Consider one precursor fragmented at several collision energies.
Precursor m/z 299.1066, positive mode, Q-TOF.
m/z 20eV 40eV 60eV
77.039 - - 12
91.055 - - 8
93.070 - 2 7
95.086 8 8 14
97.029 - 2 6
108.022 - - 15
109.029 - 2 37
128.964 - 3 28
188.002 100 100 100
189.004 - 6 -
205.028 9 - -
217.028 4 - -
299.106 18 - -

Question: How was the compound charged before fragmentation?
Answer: [M+H]+
Question: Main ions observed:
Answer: 188.002 C6H6NO4S+, 128.964 C4HO3S+, 109.029 C6H5O2+, 108.022 C6H4O2+, 95.086 C7H11+, 77.039 C6H5+
Question: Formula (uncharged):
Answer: C13H18N2O4S
Question: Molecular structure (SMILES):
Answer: Cc1oc(S(N)(=O)=O)cc1C(=O)NCC1CC=CCC1
Question: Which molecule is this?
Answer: N-[(cyclohex-3-en-1-yl)methyl]-2-methyl-5-sulfamoylfuran-3-carboxamide
